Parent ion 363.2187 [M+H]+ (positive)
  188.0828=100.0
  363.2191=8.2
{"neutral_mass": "362.2107", "candidate_formulas": "C22H26N4O (+2.1 ppm), C12H24F2N10O (+3.2 ppm), C14H30N6O3S (+3.9 ppm); 36 CHNOPSFCl formulas within 10 ppm", "formula": "C22H26N4O", "fragments": "188.0828 C10H10N3O+", "smiles": "Cc1ccc(C2CC(C)N(C(=O)c3c(C)nn4c(C)cc(C)nc34)C2)cc1", "name": "2-methyl-4-(4-methylphenyl)-1-{2,5,7-trimethylpyrazolo[1,5-a]pyrimidine-3-carbonyl}pyrrolidine", "instrument": "Bruker timsTOF Pro 2", "collision_energy": "20 eV", "ccs": "195.2"}
